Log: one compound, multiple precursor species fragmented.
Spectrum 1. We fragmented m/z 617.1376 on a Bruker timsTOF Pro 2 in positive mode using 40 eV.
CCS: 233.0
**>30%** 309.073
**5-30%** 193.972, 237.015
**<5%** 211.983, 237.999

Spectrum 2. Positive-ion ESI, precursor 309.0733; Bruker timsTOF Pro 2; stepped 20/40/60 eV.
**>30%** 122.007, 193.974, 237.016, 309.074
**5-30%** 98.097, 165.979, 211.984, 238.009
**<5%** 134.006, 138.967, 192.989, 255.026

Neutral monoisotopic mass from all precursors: 308.0652 from 617.1376 as [2M+H]+, 308.0660 from 309.0733 as [M+H]+.
Formula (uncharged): C14H16N2O2S2. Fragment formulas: from the [2M+H]+ precursor, 309.073 C14H17N2O2S2+; 237.999 C10H8NO2S2+; 237.015 C10H9N2OS2+. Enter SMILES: CCC1CN(C(=O)c2csc(-c3cccs3)n2)CCO1.
